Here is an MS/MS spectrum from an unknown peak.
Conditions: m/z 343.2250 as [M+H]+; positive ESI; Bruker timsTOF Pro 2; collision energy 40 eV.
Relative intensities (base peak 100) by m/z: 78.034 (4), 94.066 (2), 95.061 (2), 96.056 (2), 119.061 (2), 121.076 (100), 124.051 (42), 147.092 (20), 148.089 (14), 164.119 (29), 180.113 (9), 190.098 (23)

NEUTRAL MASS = 342.2168
PRECURSOR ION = C18H27N6O+
FORMULA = C18H26N6O
SMILES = CCC(C)n1ncc(NC(=O)N2CCN(c3ccccn3)CC2)c1C
